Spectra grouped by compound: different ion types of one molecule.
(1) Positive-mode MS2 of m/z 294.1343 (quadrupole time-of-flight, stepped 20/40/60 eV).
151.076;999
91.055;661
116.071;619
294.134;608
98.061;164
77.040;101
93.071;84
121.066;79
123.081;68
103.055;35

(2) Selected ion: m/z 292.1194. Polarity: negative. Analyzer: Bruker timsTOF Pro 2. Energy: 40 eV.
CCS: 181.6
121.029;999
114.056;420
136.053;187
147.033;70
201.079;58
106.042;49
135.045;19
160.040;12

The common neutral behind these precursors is 293.1270 from 294.1343 as [M+H]+, 293.1267 from 292.1194 as [M-H]-.
FORMULA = C15H19NO5
FRAGMENTS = from the [M-H]- precursor, 201.079 C12H11NO2-; 147.033 C8H5NO2-; 136.053 C8H8O2-; 121.029 C7H5O2-; 114.056 C5H8NO2-
NAME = 1-[2-(2,6-dimethoxyphenyl)acetyl]pyrrolidine-3-carboxylic acid
SMILES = COc1cccc(OC)c1CC(=O)N1CCC(C(=O)O)C1
